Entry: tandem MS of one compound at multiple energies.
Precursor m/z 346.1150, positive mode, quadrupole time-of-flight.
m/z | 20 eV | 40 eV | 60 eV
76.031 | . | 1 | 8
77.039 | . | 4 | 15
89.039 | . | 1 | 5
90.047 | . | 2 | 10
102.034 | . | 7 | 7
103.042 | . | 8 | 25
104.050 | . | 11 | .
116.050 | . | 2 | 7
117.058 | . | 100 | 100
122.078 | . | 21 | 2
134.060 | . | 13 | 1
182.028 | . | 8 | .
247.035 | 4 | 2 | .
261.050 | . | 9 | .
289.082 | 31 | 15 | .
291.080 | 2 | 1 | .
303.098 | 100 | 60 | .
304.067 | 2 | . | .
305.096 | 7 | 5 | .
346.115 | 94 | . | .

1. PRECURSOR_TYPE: [M+H]+
2. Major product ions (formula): 122.078 C5H10F2N+, 77.039 C6H5+
3. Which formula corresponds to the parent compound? C13H17F2N5O2S
4. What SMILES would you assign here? CCCN(CC(F)F)S(=O)(=O)c1cccc(-c2nnnn2C)c1
